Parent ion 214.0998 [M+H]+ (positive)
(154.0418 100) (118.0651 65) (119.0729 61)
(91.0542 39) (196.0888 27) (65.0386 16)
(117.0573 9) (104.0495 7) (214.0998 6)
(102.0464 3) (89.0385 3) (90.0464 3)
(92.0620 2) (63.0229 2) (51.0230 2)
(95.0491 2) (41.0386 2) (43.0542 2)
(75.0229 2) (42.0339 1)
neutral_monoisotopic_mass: 213.0920. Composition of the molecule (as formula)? C11H16ClNO. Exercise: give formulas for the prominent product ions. 196.0888 C11H15ClN+; 154.0418 C8H9ClN+; 119.0729 C8H9N+; 118.0651 C8H8N+; 91.0542 C7H7+. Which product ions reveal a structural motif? 91.0542 = benzyl/tropylium. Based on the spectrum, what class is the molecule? Halobenzenes. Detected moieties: alcohol, secondary amine, benzene ring, aryl chloride. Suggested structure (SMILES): CC(C)NCC(O)c1ccccc1Cl. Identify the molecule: Clorprenaline. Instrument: Orbitrap ID-X, MSn scans merged into one pseudo-MS2. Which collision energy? merged NCE 20/30/40/60.
